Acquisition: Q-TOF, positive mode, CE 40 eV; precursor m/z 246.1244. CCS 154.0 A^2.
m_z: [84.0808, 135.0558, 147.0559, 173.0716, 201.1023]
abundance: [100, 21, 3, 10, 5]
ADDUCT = [M+H]+
PRECURSOR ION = C13H16N3O2+
FORMULA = C13H15N3O2
RDBE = 8
GROUPS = lactam; aniline nitrogen; benzene ring
SMILES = O=C1NCCCCC1Nc1nc2ccccc2o1
